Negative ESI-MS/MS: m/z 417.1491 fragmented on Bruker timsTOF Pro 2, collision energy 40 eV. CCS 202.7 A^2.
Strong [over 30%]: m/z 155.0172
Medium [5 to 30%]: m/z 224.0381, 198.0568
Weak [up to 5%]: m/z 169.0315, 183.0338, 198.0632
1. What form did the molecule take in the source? [M+HCOO]-
2. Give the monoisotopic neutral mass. 372.1508
3. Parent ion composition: C21H25N2O5S-
4. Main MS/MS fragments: 224.0381 C10H10NO3S-, 169.0315 C8H9O2S-, 155.0172 C7H7O2S-
5. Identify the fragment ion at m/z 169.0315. C8H9O2S-
6. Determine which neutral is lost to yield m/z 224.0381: C11H15NO2
7. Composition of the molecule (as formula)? C20H24N2O3S
8. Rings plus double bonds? 10
9. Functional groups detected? sulfone; urea; benzene ring
10. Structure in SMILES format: CC(NC(=O)NCC1(c2ccccc2)CC1)c1ccc(S(C)(=O)=O)cc1
